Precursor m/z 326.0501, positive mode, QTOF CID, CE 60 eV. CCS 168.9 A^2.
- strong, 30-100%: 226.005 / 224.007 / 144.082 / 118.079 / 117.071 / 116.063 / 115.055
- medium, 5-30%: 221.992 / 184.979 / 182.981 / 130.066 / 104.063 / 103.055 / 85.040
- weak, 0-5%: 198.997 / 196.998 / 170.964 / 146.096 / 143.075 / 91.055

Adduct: [M+H]+
Formula: C13H16BrN3O2
Smiles: CNC(=O)NC(=O)CN1CCc2cc(Br)ccc2C1
